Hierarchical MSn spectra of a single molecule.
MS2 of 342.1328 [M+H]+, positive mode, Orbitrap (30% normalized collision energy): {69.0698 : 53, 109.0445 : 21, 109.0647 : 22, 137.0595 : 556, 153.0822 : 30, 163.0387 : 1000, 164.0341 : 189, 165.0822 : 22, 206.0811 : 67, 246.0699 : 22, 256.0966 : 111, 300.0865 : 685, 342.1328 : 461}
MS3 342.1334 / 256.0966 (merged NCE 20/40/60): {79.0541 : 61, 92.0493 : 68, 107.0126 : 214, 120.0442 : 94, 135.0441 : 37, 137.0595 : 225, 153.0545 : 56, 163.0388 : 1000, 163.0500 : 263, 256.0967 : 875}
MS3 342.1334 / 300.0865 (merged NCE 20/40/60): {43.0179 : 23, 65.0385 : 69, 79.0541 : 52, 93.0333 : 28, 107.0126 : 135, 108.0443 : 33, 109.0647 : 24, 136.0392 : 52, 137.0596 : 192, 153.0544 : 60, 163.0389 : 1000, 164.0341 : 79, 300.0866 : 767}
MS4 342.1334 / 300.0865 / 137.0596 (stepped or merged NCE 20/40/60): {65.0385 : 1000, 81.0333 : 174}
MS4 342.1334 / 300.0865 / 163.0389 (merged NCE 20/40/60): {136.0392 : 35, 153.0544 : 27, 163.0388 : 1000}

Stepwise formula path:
C19H20NO5+, minus C4H6O2 gives C15H14NO3+
C19H20NO5+, minus C3H6 gives C16H14NO5+, minus C8H5NO3 gives C8H9O2+
C19H20NO5+, minus C3H6 gives C16H14NO5+, minus C7H7NO2 gives C9H7O3+
Q: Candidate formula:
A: C19H19NO5
Q: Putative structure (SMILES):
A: CC(C)OC(=O)c1ccc(NC(=O)c2ccc3c(c2)OCCO3)cc1
